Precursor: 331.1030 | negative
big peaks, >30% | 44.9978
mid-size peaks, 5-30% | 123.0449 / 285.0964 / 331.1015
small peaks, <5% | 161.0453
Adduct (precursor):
[M+HCOO]-
Formulas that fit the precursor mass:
C8H19ClN4O5 (+1.4 ppm), C13H18O7 (-1.6 ppm), C8H15N8O2P (-2.7 ppm), C14H19FO3S (+3.2 ppm), C10H18F3N2O2P (-3.5 ppm); 18 CHNOPSFCl formulas within 5 ppm
Molecular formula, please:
C13H18O7
Which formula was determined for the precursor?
C14H19O9-
Fragmentation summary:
285.0964 C13H17O7-, 123.0449 C7H7O2-, 44.9978 CHO2-
Assigned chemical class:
Carbohydrates and carbohydrate conjugates
Identify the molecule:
Gastrodin
In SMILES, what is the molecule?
C(O)c1ccc(OC2OC(CO)C(O)C(O)C2O)cc1
Family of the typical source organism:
Orchidaceae
Instrument:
Orbitrap ID-X
Energy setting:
NCE 15%
